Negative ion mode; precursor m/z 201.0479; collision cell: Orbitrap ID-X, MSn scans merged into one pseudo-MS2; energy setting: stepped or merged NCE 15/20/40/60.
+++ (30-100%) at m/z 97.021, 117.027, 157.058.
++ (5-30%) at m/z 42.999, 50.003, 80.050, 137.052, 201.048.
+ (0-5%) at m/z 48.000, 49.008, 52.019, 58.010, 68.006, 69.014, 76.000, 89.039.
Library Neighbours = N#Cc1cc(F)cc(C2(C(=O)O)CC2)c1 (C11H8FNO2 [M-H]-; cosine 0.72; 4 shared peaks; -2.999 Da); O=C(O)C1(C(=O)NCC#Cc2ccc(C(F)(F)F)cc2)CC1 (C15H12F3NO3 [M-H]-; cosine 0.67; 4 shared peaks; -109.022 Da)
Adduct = [M-H]-
Neutral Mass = 202.0554
Candidate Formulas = C8H8F2N2O2 (-1.0 ppm), C9H12FO2P (-3.6 ppm), C10H12ClFO (-4.4 ppm), C11H7FN2O (+4.6 ppm); 5 CHNOPSFCl formulas within 5 ppm
Formula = C8H8F2N2O2
Neutral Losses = CO2 (carbon dioxide) to 157.058
Smiles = O=C(O)c1cn(C2CC2)nc1C(F)F
